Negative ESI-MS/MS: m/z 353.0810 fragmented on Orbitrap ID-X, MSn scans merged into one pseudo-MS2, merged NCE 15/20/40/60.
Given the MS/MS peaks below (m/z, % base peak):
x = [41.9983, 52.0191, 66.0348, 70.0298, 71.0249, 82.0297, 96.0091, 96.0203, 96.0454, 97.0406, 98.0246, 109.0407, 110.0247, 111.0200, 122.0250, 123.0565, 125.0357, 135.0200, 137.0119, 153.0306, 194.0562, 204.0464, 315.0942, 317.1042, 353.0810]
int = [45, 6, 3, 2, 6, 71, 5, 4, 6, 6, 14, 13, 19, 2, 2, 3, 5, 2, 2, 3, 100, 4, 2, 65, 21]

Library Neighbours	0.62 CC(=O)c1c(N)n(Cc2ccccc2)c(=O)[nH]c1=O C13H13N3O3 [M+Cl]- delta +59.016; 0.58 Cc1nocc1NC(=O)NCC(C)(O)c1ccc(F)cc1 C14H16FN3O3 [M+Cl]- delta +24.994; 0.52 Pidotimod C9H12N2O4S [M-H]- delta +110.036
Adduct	[M+Cl]-
Neutral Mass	318.1128
Formula	C15H15FN4O3
Fragments	317.1042 C15H14FN4O3-, 194.0562 C8H8N3O3-, 82.0297 C4H4NO-
Neutral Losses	ClH (hydrogen chloride) to 317.1042
Groups	amide, lactam, benzene ring, aryl fluoride
Smiles	C(=O)(NCc1nc(C)no1)C1CC(=O)N(c2ccc(F)cc2)C1
